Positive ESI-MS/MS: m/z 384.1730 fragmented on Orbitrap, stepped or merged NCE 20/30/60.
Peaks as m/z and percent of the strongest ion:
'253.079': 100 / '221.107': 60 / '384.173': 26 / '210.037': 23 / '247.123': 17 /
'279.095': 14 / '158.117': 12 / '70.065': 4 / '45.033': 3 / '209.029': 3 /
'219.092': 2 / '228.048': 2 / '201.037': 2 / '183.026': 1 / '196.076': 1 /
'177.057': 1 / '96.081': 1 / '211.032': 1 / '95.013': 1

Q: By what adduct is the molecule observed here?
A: [M+H]+
Q: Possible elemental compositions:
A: C13H21N9O5 (-2.2 ppm), C21H25N3O2S (-2.7 ppm), C15H24F3N3O5 (-2.8 ppm), C14H25N9S2 (-4.5 ppm), C18H26ClF4NO (+4.7 ppm); 43 CHNOPSFCl formulas within 5 ppm
Q: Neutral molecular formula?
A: C21H25N3O2S
Q: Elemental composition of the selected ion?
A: C21H26N3O2S+
Q: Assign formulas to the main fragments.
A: 253.079 C15H13N2S+; 221.107 C15H13N2+; 210.037 C13H8NS+
Q: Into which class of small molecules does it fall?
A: Benzothiazepines / Dibenzothiazepines
Q: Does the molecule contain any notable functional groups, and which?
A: alcohol, tertiary amine, benzene ring, piperazine
Q: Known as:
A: quetiapine
Q: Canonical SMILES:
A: C1(N2CCN(CCOCCO)CC2)=Nc2ccccc2Sc2ccccc21
